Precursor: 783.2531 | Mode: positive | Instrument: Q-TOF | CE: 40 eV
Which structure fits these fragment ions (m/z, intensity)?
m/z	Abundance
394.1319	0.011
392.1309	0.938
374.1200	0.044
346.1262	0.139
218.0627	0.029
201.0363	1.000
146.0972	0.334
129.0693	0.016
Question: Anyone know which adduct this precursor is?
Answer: [2M+H]+
Question: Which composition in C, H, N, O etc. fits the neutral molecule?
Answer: C20H19F2NO5
Question: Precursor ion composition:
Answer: C40H39F4N2O10+
Question: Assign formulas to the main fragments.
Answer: 392.1309 C20H20F2NO5+; 374.1200 C20H18F2NO4+; 201.0363 C9H7F2O3+
Question: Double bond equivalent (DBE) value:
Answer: 11
Question: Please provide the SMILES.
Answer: COc1cc(C(=O)N2C(C(=O)O)CCC2c2ccccc2)ccc1OC(F)F
Question: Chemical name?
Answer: (5S)-1-[4-(difluoromethoxy)-3-methoxybenzoyl]-5-phenylpyrrolidine-2-carboxylic acid
